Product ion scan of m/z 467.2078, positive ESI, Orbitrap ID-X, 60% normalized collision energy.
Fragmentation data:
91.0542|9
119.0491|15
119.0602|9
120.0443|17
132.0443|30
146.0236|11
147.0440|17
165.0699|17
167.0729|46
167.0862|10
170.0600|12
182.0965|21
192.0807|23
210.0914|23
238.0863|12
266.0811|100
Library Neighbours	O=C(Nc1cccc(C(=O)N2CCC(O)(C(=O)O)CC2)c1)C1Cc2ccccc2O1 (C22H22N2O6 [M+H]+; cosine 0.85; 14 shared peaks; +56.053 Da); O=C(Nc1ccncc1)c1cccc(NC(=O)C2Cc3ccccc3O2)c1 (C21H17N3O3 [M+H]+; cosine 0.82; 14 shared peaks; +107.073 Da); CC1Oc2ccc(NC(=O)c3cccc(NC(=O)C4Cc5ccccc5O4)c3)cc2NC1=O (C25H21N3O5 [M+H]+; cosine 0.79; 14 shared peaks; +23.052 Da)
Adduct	[M+H]+
Candidate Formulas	C28H26N4O3 (+0.1 ppm), C25H30ClF3N2O (+1.4 ppm), C15H31ClN10O3S (+3.3 ppm), C21H37ClFN2O2PS (+4.1 ppm), C14H33Cl2FN8O4 (+4.2 ppm); 114 CHNOPSFCl formulas within 5 ppm
Formula	C28H26N4O3
Rdbe	18
Smiles	O=C(Nc1cccc(C(=O)N2CCC(c3c[nH]c4ncccc34)CC2)c1)C1Cc2ccccc2O1
